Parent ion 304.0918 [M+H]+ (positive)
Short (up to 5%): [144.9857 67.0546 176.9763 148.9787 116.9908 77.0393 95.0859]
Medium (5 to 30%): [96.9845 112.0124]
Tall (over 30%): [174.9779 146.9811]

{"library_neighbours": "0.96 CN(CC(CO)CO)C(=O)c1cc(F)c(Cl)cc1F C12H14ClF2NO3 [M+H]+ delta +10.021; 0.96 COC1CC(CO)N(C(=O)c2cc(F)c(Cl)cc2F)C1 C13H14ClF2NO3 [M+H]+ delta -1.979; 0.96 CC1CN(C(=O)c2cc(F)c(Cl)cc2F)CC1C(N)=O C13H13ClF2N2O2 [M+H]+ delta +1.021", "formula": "C14H16ClF2NO2", "smiles": "c1(C(=O)N2CCCC2CC(C)O)cc(F)c(Cl)cc1F", "instrument": "Bruker timsTOF Pro 2", "collision_energy": "60 eV", "ccs": "164.2"}
